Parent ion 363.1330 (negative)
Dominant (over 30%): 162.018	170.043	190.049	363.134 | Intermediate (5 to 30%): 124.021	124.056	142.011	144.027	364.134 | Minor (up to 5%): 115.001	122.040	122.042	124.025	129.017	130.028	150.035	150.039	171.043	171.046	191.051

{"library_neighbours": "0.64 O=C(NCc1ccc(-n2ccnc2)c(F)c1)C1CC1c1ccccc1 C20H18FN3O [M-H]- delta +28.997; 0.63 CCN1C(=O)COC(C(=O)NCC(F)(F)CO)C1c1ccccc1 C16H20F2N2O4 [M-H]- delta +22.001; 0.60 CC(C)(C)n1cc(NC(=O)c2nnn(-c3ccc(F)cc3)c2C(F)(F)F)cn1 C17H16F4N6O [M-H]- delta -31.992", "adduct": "[M-H]-", "formula": "C19H19F3N2O2", "smiles": "CC(C(=O)NC1CCCc2ccccc21)n1cc(C(F)(F)F)ccc1=O", "instrument": "Bruker timsTOF Pro 2", "collision_energy": "stepped 20/40/60 eV", "ccs": "182.9"}
